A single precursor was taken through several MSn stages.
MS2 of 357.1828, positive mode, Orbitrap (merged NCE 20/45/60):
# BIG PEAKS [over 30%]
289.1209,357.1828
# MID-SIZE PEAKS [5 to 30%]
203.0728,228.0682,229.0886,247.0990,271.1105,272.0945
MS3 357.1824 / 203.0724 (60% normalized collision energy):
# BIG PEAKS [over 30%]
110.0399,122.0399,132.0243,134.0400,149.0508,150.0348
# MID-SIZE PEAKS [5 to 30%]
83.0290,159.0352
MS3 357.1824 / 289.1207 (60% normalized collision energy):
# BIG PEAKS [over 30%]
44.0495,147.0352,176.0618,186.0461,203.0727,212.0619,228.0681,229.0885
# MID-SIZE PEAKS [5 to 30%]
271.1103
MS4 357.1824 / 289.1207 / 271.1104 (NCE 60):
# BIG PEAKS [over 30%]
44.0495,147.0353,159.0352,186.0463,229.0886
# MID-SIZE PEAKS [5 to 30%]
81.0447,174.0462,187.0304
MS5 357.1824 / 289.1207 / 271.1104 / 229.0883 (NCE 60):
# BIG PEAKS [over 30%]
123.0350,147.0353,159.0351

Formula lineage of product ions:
C18H22FN6O+, minus C5H8 gives C13H14FN6O+, minus H2O gives C13H12FN6+, minus CH2N2 gives C12H10FN4+
1. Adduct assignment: [M+H]+
2. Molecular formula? C18H21FN6O
3. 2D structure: OCCNc1nc(NC2CCCC2)nc2c1cnn2-c1ccc(F)cc1
